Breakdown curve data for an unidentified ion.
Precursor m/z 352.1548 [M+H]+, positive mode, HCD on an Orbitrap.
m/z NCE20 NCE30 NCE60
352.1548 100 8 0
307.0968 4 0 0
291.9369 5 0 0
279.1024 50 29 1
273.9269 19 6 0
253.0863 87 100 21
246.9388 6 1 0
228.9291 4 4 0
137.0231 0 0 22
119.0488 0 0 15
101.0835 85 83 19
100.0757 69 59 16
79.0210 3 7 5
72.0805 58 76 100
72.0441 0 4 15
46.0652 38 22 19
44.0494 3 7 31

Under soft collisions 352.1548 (C21H22NO4+) leads; under hard collisions 72.0805 (C4H10N+) leads.
{"formula": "C21H21NO4", "smiles": "Cc1ccccc1-c1cc(=O)oc2cc(OC(C)C(=O)N(C)C)ccc12", "name": "IMT1"}
